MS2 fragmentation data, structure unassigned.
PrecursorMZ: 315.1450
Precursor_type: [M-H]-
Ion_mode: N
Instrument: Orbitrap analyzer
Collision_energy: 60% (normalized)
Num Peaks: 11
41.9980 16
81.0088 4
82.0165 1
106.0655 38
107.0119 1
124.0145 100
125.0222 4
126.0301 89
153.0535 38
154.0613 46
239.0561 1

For [M-H]- the neutral molecule weighs 315.1450 + 1.0073 = 316.1523.
5 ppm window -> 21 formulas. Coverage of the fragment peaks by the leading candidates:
C10H21N8O2P -0.7 ppm, 100%
C9H17FN10O2 +0.9 ppm, 100%
C11H21ClN8O -1.3 ppm, 18%
C16H20N4O3 -4.0 ppm, 100%
C12H16N10O +4.5 ppm, 18%
Fragment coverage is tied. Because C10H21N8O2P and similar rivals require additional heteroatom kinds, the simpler C16H20N4O3 is chosen (-4.0 ppm; RDBE 9).
Subformula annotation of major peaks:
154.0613 C6H8N3O2-, loss of C10H11NO
153.0535 C6H7N3O2-, loss of C10H12NO
106.0655 C7H8N-, loss of C9H11N3O3
41.9980 CNO-, loss of C15H19N3O2; cyanate
Give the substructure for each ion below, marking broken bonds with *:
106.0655 *Nc1ccccc1C
Note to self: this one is CCOc1ncc(NC(=O)Nc2ccccc2C)c(OCC)n1, C16H20N4O3.
